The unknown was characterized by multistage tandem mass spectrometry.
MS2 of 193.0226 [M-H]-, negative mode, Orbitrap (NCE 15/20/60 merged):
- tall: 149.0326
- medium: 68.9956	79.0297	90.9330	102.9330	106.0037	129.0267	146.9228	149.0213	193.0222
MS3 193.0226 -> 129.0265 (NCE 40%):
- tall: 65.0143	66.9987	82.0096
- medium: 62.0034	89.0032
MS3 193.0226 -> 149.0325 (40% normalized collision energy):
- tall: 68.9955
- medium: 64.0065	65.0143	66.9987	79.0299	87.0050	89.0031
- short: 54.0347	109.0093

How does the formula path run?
C6H4F3N2O2- -(CHFO2)-> C5H3F2N2-
C6H4F3N2O2- -(CO2)-> C5H4F3N2-
formula: C6H5F3N2O2
smiles: Cn1ncc(C(=O)O)c1C(F)(F)F
